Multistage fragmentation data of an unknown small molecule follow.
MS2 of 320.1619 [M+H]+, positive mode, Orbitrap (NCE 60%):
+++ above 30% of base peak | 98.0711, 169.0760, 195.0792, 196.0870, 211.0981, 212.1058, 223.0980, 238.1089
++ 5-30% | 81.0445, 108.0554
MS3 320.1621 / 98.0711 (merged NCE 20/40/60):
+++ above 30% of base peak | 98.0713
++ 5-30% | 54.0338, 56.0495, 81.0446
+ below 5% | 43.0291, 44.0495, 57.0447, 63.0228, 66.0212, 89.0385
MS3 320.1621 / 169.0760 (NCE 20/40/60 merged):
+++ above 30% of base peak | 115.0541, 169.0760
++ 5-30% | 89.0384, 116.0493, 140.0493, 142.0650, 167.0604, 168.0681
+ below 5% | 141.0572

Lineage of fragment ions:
C17H18N7+, minus C13H10N4 gives C4H8N3+
Question: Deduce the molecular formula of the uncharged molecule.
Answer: C17H17N7
Question: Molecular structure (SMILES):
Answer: Cc1cc(N)n(-c2ncnc3c2cnn3-c2cccc(C)c2C)n1
